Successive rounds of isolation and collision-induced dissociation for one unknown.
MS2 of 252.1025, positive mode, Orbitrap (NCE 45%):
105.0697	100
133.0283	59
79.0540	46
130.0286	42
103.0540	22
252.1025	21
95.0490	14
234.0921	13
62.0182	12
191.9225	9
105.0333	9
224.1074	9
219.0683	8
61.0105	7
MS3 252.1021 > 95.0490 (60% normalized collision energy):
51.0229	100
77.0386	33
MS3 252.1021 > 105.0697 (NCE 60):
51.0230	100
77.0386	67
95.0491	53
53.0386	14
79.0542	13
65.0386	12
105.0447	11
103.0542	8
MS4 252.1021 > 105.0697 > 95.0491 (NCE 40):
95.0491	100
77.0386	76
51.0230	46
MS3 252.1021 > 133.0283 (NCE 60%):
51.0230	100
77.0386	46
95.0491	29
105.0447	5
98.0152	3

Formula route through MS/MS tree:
C16H14NO2+ -(C10H7NO)-> C6H7O+
C16H14NO2+ -(C8H5NO2)-> C8H9+
C16H14NO2+ -(C8H9N)-> C8H5O2+
ADDUCT	[M+H-H2O]+
FORMULA	C16H15NO3
CLASS	Benzenoids > Benzene and substituted derivatives > Anilides
SMILES	Cc1cccc(C)c1NC(=O)c1ccccc1C(=O)O
NAME	Ftaxilide
